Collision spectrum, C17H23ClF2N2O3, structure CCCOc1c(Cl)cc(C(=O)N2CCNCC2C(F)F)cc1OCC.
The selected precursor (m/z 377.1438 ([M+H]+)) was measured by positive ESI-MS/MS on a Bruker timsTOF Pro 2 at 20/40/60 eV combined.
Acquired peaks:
m/z 241.063|92; 199.016|100; 170.985|89; 142.990|29; 107.013|16
CCS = 196.9
